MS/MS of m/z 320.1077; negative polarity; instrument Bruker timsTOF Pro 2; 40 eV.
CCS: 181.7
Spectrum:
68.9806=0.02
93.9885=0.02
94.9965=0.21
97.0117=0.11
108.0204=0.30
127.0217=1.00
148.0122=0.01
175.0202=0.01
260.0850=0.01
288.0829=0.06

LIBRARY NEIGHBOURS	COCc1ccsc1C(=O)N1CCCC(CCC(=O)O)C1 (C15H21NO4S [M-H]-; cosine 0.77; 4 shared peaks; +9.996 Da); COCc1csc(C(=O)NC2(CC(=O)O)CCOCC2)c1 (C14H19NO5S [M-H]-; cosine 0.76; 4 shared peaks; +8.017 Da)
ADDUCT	[M-H]-
FORMULA	C15H19N3O3S
SMILES	COCc1ccsc1C(=O)Nc1cnn(CC2CCCO2)c1
